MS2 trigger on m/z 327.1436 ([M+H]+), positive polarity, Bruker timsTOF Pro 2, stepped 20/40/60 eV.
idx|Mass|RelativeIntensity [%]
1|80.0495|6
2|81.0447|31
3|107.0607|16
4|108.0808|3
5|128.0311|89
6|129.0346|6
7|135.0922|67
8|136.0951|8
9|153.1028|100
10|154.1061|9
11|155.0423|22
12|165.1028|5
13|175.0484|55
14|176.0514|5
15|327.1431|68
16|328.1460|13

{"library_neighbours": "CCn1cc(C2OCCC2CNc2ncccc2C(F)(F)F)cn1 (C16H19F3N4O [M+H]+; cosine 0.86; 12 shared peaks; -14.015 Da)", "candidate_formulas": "C15H17F3N4O (+2.7 ppm), C13H23FO8 (-4.2 ppm), C12H24ClFN4OS (+6.1 ppm), C10H24ClN6O2P (-7.3 ppm), C10H20F2N6O2S (+8.2 ppm); 47 CHNOPSFCl formulas within 10 ppm", "formula": "C15H17F3N4O", "precursor_ion": "C15H18F3N4O+", "groups": "pyridine, pyrazole, trifluoromethyl", "smiles": "C1CCOC(c2ccn[nH]2)C1CNc1ncccc1C(F)(F)F"}
